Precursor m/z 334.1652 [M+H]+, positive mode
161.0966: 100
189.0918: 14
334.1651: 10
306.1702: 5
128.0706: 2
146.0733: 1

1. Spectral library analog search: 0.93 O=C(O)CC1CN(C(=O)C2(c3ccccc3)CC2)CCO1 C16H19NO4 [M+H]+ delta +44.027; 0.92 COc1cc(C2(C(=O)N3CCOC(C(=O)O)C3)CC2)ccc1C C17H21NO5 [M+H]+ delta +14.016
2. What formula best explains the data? C18H23NO5
3. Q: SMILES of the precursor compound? COc1cc(C2(C(=O)N3CCOC(CC(=O)O)C3)CC2)ccc1C
4. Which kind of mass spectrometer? Bruker timsTOF Pro 2
5. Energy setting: 20 eV
6. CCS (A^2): 177.8
